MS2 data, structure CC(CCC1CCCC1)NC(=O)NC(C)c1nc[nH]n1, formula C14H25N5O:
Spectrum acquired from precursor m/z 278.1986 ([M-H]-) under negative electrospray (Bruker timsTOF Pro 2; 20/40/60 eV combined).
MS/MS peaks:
68.026   6 C2H2N3-
94.042   12 C4H4N3-
111.068   100 C4H7N4-
278.200   3 C14H24N5O-
CCS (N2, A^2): 170.4
